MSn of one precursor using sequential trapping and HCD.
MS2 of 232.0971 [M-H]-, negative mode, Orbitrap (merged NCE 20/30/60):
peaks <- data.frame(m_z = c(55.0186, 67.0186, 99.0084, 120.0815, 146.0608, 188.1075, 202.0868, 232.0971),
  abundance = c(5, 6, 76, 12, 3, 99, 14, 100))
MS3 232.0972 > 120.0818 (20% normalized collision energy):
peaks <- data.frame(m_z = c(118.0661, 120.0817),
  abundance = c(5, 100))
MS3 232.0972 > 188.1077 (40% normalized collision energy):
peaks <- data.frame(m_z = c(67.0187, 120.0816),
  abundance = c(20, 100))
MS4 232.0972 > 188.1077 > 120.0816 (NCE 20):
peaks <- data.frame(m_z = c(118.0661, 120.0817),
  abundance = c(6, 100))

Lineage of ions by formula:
C13H14NO3- -(C5H4O3)-> C8H10N-
C13H14NO3- -(CO2)-> C12H14NO- -(C4H4O)-> C8H10N-
Formula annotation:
C13H15NO3
Please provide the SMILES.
Cc1ccc(N2CC(C(=O)O)CC2=O)cc1C
